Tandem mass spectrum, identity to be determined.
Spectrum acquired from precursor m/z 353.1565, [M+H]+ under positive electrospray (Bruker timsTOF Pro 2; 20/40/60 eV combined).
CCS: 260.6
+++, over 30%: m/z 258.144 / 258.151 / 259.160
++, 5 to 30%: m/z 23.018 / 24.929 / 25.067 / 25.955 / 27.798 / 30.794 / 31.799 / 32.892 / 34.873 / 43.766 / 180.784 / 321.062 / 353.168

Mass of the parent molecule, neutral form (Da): 352.1490. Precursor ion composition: C14H29N2O4S2+. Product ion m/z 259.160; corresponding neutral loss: CH4NO2S. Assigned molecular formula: C14H28N2O4S2. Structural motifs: sulfonamide; piperidine. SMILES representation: CS(=O)(=O)NC1CCCN(S(=O)(=O)CCC2CCCCC2)C1. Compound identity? N-[1-(2-cyclohexylethanesulfonyl)piperidin-3-yl]methanesulfonamide.
